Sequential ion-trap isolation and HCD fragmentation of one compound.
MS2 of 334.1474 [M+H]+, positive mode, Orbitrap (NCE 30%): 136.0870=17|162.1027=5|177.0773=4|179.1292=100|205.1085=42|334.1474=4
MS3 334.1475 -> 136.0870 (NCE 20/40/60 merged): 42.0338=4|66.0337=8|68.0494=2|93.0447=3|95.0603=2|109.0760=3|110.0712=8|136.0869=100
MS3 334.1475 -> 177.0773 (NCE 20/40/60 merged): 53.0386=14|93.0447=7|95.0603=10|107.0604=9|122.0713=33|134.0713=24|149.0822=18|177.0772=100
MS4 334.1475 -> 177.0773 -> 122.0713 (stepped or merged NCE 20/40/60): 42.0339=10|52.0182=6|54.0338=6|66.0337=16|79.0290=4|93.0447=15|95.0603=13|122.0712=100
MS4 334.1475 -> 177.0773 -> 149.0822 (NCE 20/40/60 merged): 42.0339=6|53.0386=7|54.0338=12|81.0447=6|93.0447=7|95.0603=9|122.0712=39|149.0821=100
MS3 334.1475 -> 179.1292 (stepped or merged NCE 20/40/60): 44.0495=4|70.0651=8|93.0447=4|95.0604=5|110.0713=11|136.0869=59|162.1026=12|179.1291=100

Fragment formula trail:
C16H18F2N5O+ -(C9H8F2N2O)-> C7H10N3+
C16H18F2N5O+ -(C8H9F2N)-> C8H9N4O+ -(C2HNO)-> C6H8N3+
C16H18F2N5O+ -(C8H9F2N)-> C8H9N4O+ -(CO)-> C7H9N4+
C16H18F2N5O+ -(C7H3F2NO)-> C9H15N4+
Elemental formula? C16H17F2N5O
What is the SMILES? Cc1ccc(N2CCN(C(=O)Nc3cc(F)cc(F)c3)CC2)nn1
